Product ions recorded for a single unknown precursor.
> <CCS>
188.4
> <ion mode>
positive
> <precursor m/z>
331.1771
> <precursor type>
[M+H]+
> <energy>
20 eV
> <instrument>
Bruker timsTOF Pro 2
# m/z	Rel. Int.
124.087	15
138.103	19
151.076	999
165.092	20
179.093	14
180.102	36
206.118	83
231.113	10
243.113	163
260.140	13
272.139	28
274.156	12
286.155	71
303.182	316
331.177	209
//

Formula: C17H22N4O3
Smiles: COc1cc(CN2CCN(c3cnn(C)c3)C(=O)C2)cc(OC)c1
